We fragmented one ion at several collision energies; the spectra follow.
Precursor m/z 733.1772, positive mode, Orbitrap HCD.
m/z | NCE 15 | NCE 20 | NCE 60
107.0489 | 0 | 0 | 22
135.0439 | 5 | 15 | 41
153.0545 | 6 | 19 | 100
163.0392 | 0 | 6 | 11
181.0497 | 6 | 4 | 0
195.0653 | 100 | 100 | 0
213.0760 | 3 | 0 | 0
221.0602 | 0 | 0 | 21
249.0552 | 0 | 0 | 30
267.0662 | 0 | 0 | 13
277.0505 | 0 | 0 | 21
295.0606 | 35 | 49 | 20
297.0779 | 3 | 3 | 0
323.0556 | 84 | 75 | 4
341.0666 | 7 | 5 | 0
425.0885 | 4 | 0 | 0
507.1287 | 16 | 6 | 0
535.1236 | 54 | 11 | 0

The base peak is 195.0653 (C10H11O4+) when the collision energy is low and 153.0545 (C8H9O3+) when it is high.
ADDUCT	[M+H]+
FRAGMENTS	535.1236 C28H23O11+, 507.1287 C27H23O10+, 323.0556 C18H11O6+, 295.0606 C17H11O5+, 277.0505 C17H9O4+, 267.0662 C16H11O4+, 249.0552 C16H9O3+, 221.0602 C15H9O2+
FORMULA	C37H32O16
CLASS	Phenylpropanoids and polyketides > 2-arylbenzofuran flavonoids
NAME	9'-Methyl lithospermate B
SMILES	COC(=O)C(Cc1ccc(O)c(O)c1)OC(=O)C=Cc1ccc(O)c2c1C(C(=O)OC(Cc1ccc(O)c(O)c1)C(=O)O)C(c1ccc(O)c(O)c1)O2
